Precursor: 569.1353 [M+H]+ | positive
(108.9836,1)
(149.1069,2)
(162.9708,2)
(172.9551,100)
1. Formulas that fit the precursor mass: C28H26Cl2N4O5 (0.0 ppm), C19H24N10O7S2 (+1.7 ppm), C30H26ClFO8 (-3.5 ppm), C18H22F5N10O2PS (-4.5 ppm); 412 CHNOPSFCl formulas within 5 ppm
2. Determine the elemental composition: C28H26Cl2N4O5
3. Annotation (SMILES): COC(=O)C(Cc1ccc(-n2c(=O)c3cc(N(C)C)ccc3n(C)c2=O)cc1)NC(=O)c1c(Cl)cccc1Cl
4. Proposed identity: Carotegrast methyl
5. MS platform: Orbitrap ID-X
6. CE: 60% (normalized)
